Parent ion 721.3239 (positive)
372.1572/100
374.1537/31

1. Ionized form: [2M+Na]+
2. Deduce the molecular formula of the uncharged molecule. C17H24ClN5O
3. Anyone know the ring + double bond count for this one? 8
4. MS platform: Bruker timsTOF Pro 2
5. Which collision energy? 40 eV
6. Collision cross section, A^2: 261.3
